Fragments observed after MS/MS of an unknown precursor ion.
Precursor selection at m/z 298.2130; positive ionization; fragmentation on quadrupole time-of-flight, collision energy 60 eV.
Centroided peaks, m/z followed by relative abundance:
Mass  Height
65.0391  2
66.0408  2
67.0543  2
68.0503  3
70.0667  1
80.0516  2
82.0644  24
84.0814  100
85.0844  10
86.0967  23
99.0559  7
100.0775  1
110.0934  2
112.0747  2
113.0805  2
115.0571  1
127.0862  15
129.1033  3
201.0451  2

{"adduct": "[M+H]+", "formula": "C15H27N3O3", "smiles": "CC(C)OC(=O)N1CCC(NC(=O)N(C)CC2CC2)CC1"}
